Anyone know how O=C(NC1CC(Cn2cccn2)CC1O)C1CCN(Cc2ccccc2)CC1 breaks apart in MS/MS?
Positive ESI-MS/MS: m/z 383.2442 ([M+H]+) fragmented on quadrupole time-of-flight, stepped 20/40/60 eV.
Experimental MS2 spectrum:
Ion m/z      I            label
79.054       3            C6H7+
91.054       100          C7H7+
174.128      9            C12H16N+
202.123      62           C13H16NO+
383.245      97           C22H31N4O2+
Collision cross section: 195.2
